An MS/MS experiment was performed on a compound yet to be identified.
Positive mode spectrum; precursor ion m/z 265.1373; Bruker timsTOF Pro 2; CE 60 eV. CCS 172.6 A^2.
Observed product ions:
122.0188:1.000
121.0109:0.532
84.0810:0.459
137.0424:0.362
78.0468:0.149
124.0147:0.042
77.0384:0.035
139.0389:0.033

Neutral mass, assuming [M+H]+: 265.1373 - 1.0073 = 264.1300 Da.
17 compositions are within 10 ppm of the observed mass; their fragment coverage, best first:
C14H20N2OS +1.5 ppm, 97%
C7H17FN8S +7.3 ppm, 77%
C9H15F3N6 -3.8 ppm, 25%
C14H17FN2O2 +9.9 ppm, 25%
C11H18F2N2O3 +5.6 ppm, 23%
Top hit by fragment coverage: C14H20N2OS [+1.5 ppm, RDBE 6]
Given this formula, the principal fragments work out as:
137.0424 C8H9S+, loss of C6H12N2O
122.0188 C7H6S+, loss of C7H15N2O
121.0109 C7H5S+, loss of C7H16N2O
84.0810 C5H10N+, loss of C9H11NOS; tetrahydropyridinium (piperidine type)
78.0468 C6H6+, loss of C8H15N2OS
Each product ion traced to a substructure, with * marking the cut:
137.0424 *Cc1ccc(SC)cc1
122.0188 *c1ccc(SC)cc1
121.0109 *c1ccc(SC)cc1
84.0810 *C1CCCCN1
Hence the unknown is CSc1ccc(CNC(=O)C2CCCCN2)cc1, corresponding to C14H20N2OS.
